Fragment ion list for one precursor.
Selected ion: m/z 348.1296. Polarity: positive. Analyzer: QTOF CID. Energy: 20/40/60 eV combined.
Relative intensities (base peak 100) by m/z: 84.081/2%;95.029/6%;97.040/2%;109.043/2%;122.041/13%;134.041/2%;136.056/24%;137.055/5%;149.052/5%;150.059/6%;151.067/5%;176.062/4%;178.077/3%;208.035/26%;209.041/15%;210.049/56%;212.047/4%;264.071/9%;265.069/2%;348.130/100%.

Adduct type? [M+H]+. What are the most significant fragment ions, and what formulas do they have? 264.071 C11H11FN5S+; 210.049 C9H9FN3S+; 208.035 C9H7FN3S+. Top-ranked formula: C16H18FN5OS. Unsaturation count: 10. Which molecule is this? 5-butyl-3-({[5-(4-fluorophenyl)-4-methyl-4H-1,2,4-triazol-3-yl]sulfanyl}methyl)-1,2,4-oxadiazole. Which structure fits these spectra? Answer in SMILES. CCCCc1nc(CSc2nnc(-c3ccc(F)cc3)n2C)no1.
